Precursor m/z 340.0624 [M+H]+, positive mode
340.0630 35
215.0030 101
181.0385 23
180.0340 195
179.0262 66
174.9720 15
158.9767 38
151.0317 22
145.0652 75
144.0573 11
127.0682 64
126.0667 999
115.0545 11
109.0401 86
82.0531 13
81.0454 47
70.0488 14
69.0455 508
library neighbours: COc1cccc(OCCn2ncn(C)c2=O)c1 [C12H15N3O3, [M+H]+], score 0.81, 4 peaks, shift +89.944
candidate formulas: C15H15Cl2N3O2 (+2.9 ppm), C14H9N7O2S (+3.8 ppm), C8H9ClF3N9O (-5.7 ppm), C12H19Cl2N3O2S (-7.0 ppm); 101 CHNOPSFCl formulas within 10 ppm
formula: C15H15Cl2N3O2
fragments: 215.0030 C10H9Cl2O+, 126.0667 C5H8N3O+, 69.0455 C3H5N2+
groups: amide, benzene ring, imidazole, aryl chloride
smiles: O=C(Cn1ccnc1)NC1CCCOc2c1ccc(Cl)c2Cl
instrument: Bruker timsTOF Pro 2
collision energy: 40 eV
ccs: 179.5
